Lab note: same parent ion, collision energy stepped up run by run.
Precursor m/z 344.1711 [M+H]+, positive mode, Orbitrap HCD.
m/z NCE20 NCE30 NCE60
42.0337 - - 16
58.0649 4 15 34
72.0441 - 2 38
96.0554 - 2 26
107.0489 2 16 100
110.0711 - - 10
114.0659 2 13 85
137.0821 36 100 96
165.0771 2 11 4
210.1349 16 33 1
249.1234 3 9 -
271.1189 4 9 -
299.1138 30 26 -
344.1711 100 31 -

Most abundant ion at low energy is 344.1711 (C17H22N5O3+); at high energy it is 107.0489 (C7H7O+).
Key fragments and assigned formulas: 299.1138 C15H15N4O3+, 210.1349 C9H16N5O+, 165.0771 C7H9N4O+, 137.0821 C6H9N4+, 110.0711 C5H8N3+, 107.0489 C7H7O+, 96.0554 C4H6N3+, 72.0441 C3H6NO+
State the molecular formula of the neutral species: C17H21N5O3
What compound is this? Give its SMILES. Cc1nnc2n1CC(C(=O)N(C)C)N(C(=O)Cc1cccc(O)c1)C2
